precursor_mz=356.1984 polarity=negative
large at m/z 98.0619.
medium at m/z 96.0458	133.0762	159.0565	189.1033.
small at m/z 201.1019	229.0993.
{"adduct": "[M-H]-", "formula": "C20H27N3O3", "fragments": "189.1033 C11H13N2O-, 159.0565 C9H7N2O-, 133.0762 C8H9N2-, 98.0619 C5H8NO-, 96.0458 C5H6NO-", "smiles": "CC(CC(=O)Nc1cccc(N2CCCCC2=O)c1)N1CCCCC1=O", "name": "3-(2-oxopiperidin-1-yl)-N-[3-(2-oxopiperidin-1-yl)phenyl]butanamide", "instrument": "Bruker timsTOF Pro 2", "collision_energy": "60 eV", "ccs": "195.7"}
